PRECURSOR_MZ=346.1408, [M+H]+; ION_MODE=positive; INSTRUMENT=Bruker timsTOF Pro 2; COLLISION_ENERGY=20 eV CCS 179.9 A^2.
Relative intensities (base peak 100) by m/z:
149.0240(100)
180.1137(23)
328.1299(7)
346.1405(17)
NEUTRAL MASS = 345.1325
FORMULA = C17H19N3O5
FRAGMENTS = 328.1299 C17H18N3O4+; 180.1137 C9H14N3O+; 149.0240 C8H5O3+
GROUPS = amide; alcohol; benzene ring; piperidine
SMILES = Cc1noc(CC2(O)CCCN(C(=O)c3ccc4c(c3)OCO4)C2)n1
